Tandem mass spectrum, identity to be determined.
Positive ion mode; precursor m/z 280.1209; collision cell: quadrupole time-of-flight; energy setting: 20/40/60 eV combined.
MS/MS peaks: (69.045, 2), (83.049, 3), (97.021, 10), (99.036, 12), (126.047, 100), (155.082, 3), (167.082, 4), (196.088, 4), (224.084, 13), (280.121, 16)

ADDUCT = [M+H]+
NEUTRAL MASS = 279.1132
PRECURSOR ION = C12H15FN5O2+
FORMULA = C12H14FN5O2
SMILES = Cc1noc(C2OCCC2CNc2ncc(F)cn2)n1
NAME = 5-fluoro-N-{[(2S,3S)-2-(3-methyl-1,2,4-oxadiazol-5-yl)oxolan-3-yl]methyl}pyrimidin-2-amine
